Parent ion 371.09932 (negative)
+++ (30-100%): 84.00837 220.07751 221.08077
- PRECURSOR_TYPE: [M+Cl]-
- Candidate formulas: C20H20N2OS (+0.8 ppm), C19H22ClFO2 (+2.0 ppm), C8H23F2N6O2PS (-2.9 ppm), C8H20F3N6O3P (+3.7 ppm), C13H24ClF3O4 (-4.8 ppm); 33 CHNOPSFCl formulas within 5 ppm
- Which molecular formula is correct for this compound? C20H20N2OS
- Which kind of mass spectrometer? Orbitrap ID-X
- Collision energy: stepped or merged NCE 15/20/60
